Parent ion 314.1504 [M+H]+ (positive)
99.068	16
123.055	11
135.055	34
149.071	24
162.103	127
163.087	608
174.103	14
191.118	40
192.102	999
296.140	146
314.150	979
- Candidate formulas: C9H21ClFN7O2 (+0.6 ppm), C17H19N3O3 (+1.5 ppm), C12H20ClN7O (+4.3 ppm); 17 CHNOPSFCl formulas within 5 ppm
- Determine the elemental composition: C17H19N3O3
- Which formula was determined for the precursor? C17H20N3O3+
- Major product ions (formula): 296.140 C17H18N3O2+, 192.102 C11H14NO2+, 191.118 C11H15N2O+, 163.087 C9H11N2O+, 162.103 C9H12N3+, 135.055 C7H7N2O+
- What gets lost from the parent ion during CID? H2O (water) to 296.140
- Write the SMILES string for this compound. O=C(COc1ccccc1)NCCCNC(=O)c1ccccn1
- What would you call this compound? N-{3-[(2-phenoxyacetyl)amino]propyl}-2-pyridinecarboxamide
- Which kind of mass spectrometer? Orbitrap ID-X
- Collision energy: 20% (normalized)
